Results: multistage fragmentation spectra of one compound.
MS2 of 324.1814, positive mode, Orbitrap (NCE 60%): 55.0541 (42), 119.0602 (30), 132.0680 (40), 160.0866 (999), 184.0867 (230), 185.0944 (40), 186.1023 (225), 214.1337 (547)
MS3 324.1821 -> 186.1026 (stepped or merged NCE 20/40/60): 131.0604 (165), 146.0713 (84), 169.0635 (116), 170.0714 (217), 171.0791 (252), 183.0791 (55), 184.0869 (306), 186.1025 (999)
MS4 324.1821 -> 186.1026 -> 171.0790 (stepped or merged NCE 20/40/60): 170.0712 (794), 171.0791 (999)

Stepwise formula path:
C18H22N5O+ -(C7H10N2O)-> C11H12N3+ -(CH3)-> C10H9N3+
{"adduct": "[M+H]+", "formula": "C18H21N5O", "name": "1-methyl-2-(3-{[(6-methylpyridazin-3-yl)oxy]methyl}pyrrolidin-1-yl)-1H-1,3-benzodiazole", "smiles": "Cc1ccc(OCC2CCN(c3nc4ccccc4n3C)C2)nn1"}
